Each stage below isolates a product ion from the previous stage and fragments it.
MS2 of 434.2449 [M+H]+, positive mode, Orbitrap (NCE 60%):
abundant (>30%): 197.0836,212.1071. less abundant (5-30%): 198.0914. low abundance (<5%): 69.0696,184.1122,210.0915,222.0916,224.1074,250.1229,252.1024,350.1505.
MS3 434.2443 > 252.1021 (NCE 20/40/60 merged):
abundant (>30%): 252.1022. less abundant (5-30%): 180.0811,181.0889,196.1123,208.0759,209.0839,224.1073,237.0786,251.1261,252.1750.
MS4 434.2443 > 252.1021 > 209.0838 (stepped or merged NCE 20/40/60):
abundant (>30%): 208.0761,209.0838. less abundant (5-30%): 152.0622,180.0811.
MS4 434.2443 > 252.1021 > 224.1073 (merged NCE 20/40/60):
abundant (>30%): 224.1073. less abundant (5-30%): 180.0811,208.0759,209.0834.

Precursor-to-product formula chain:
C26H32N3O3+ -(C10H18N2O)-> C16H14NO2+ -(C2H3O)-> C14H11NO+
C26H32N3O3+ -(C10H18N2O)-> C16H14NO2+ -(CO)-> C15H14NO+
Q: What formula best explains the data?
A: C26H31N3O3
Q: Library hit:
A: Asperversiamide F
Q: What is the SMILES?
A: O=C1C(Cc2c(C(C)(C)C=C)[nH]c3cc4c(cc23)C=CC(C)(C)O4)NC(=O)C2CCCN12
